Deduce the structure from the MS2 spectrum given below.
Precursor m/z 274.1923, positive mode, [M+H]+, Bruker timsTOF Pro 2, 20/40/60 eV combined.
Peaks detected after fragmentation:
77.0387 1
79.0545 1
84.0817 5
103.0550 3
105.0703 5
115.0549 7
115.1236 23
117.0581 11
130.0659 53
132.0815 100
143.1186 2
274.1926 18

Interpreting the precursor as [M+H]+ gives M = 274.1923 - 1.0073, i.e. 273.1850 Da.
Candidates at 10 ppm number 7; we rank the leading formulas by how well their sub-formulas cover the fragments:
C16H23N3O +3.3 ppm, 100%
C9H20FN9 +9.0 ppm, 22%
C13H24FN3O2 -0.8 ppm, 15%
C13H27N3OS -9.0 ppm, 15%
Annotation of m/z 143.1186 as C7H15N2O+ requires C16H23N3O; C9H20FN9 cannot supply it.
Formula C16H23N3O matches the most product ion signal (+3.3 ppm, 7 rings plus double bonds).
Formulas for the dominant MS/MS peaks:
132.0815 C9H10N+, loss of C7H14N2O
130.0659 C9H8N+, loss of C7H16N2O
117.0581 C8H7N+, loss of C8H17N2O
115.1236 C6H15N2+, loss of C10H9NO
115.0549 C9H7+, loss of C7H17N3O
105.0703 C8H9+, loss of C8H15N3O
103.0550 C8H7+, loss of C8H17N3O
84.0817 C5H10N+, loss of C11H14N2O
Interpreted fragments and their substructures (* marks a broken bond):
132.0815 *C1Cc2ccccc2CN1
130.0659 *C1Cc2ccccc2CN1
117.0581 *Cc1ccccc1CN*
115.1236 *N1CCC(CNC)C1
Structure: CNCC1CCN(C(=O)C2Cc3ccccc3CN2)C1 (C16H23N3O).
